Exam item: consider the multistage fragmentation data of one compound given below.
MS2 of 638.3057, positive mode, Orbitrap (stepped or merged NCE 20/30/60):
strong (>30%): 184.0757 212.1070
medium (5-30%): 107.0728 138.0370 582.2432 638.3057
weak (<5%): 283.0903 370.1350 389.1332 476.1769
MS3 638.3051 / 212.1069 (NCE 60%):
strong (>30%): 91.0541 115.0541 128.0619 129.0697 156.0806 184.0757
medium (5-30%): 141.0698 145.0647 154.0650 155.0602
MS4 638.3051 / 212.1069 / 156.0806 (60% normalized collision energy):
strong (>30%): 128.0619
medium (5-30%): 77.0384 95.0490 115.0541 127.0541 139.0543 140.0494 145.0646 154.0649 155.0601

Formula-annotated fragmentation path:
C38H44N3O4S+, minus C24H30N2O3S gives C14H14NO+, minus C3H4O gives C11H10N+
Identify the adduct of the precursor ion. [M+H]+. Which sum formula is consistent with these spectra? C38H43N3O4S. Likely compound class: Organoheterocyclic compounds > Pyridines and derivatives > Phenylpyridines. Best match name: Fiboflapon. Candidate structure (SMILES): CCOc1ccc(-c2ccc(Cn3c(CC(C)(C)C(=O)O)c(SC(C)(C)C)c4cc(OCc5ccc(C)cn5)ccc43)cc2)cn1.
